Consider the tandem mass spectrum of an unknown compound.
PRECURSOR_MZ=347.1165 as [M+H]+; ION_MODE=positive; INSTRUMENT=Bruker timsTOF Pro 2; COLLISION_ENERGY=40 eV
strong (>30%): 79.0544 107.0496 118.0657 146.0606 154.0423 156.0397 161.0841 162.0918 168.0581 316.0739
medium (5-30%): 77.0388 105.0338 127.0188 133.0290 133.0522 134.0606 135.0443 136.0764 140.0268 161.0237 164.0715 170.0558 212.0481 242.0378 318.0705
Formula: C18H19ClN2O3
Smiles: CCN(C(=O)COc1cccc(C(=O)NC)c1)c1ccccc1Cl
